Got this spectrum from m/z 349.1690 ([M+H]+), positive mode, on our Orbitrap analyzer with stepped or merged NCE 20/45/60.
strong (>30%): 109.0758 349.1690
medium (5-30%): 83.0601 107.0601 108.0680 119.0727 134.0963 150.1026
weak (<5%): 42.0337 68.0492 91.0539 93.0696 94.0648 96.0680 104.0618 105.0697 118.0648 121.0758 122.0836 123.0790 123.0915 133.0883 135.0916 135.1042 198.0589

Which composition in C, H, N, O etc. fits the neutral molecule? C17H24N4O2S. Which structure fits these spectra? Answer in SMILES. Cc1ccc(S(=O)(=O)N2CCC(c3nccn3C)C2)cc1N(C)C.
